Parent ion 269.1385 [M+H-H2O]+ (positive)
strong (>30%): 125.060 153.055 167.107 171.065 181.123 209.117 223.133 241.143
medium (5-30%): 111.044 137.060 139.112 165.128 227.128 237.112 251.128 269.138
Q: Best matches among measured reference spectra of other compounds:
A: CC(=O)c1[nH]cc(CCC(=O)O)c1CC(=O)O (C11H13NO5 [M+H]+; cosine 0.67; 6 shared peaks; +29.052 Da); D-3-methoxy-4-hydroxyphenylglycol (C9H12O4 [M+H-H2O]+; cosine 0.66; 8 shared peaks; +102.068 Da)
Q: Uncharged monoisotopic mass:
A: 286.1416
Q: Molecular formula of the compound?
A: C14H22O6
Q: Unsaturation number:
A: 4
Q: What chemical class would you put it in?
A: Fatty alcohols
Q: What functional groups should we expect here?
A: ester; lactone; ketone; alcohol; methoxy
Q: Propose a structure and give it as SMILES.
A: CCC(C)(C(=O)CC1C(=O)OC(C)(O)C1C)C(=O)OC
Q: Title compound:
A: methyl 2-ethyl-4-[(3R,4R,5S)-5-hydroxy-4,5-dimethyl-2-oxooxolan-3-yl]-2-methyl-3-oxobutanoate
Q: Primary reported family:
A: Pleosporaceae
Q: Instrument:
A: Orbitrap ID-X
Q: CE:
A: NCE 15
